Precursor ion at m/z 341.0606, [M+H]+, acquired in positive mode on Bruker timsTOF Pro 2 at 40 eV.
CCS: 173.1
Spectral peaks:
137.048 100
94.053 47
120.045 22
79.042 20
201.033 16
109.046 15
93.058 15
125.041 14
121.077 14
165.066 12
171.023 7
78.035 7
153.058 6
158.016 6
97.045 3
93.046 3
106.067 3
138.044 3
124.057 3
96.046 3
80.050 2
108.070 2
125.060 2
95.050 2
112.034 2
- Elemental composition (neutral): C14H13FN2O5S
- What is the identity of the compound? 2-(4-fluorophenoxy)-3-(pyridine-3-sulfonamido)propanoic acid
- Enter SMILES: O=C(O)C(CNS(=O)(=O)c1cccnc1)Oc1ccc(F)cc1
